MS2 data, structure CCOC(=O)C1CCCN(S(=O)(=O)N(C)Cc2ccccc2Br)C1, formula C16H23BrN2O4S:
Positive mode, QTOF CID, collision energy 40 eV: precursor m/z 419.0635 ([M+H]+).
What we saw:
high (over 30%): 164.038 [C5H10NO3S+] / 168.966 [C7H6Br+]. mid (5 to 30%): 192.069 [C7H14NO3S+]. low (up to 5%): 84.081 [C5H10N+] / 89.039 [C7H5+] / 90.047 [C7H6+] / 156.102 [C8H14NO2+] / 192.034 [C6H10NO4S+].
